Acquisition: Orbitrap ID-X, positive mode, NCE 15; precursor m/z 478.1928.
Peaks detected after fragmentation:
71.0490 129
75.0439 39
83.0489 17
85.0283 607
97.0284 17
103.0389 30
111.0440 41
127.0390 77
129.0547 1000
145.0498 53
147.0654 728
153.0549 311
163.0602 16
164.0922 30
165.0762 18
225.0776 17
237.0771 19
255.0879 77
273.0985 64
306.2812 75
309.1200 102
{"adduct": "[M+NH4]+", "formula": "C20H28O12", "smiles": "COC(=O)c1ccccc1OC1OC(CO)C(O)C(O)C1OC1OC(C)C(O)C(O)C1O"}
